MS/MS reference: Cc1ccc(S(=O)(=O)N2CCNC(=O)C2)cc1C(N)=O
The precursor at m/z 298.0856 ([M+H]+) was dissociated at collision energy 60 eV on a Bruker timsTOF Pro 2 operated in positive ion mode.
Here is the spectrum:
- s [above 30% of base peak]: 77.039, 89.039, 90.047, 91.054, 99.056, 119.049
- m [5-30%]: 79.055, 118.042
